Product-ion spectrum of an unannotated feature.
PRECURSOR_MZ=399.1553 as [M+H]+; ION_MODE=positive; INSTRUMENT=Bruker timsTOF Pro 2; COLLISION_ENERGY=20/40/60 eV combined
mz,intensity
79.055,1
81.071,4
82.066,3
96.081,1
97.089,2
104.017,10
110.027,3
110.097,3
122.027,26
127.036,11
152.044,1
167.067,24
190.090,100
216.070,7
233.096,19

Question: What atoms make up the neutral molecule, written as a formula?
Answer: C19H24F2N2O3S
Question: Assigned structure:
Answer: O=C(NC1CCCc2c(F)cc(F)cc21)N1CCC2(CCC2)S(=O)(=O)CC1
